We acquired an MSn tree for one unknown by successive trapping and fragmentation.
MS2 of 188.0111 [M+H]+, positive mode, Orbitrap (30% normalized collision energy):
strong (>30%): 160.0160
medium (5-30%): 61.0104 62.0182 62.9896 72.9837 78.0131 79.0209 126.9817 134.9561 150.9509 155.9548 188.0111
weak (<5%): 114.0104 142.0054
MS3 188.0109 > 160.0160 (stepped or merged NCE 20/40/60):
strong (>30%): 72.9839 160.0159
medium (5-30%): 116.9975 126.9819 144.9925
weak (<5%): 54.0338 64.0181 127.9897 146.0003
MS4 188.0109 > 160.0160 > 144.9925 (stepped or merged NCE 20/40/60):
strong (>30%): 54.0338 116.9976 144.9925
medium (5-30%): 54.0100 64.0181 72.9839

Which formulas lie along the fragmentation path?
C7H7ClNO3+ -(CO)-> C6H7ClNO2+ -(CH3)-> C5H4ClNO2+
{"formula": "C7H6ClNO3", "smiles": "COc1ccc(Cl)c(C(=O)O)n1", "name": "3-Chloro-6-methoxypyridine-2-carboxylic acid"}
